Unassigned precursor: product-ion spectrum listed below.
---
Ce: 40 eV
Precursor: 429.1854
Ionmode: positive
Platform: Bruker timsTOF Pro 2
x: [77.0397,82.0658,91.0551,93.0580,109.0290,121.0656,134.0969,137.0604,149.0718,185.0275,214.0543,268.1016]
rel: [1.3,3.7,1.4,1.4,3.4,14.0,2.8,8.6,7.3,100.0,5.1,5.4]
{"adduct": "[M+H]+", "neutral_mass": "428.1770", "precursor_ion": "C23H29N2O4S+", "formula": "C23H28N2O4S", "rdbe": "11", "smiles": "C=CCN(C(=O)C1CCN(S(=O)(=O)c2ccc(OCC)cc2)CC1)c1ccccc1"}
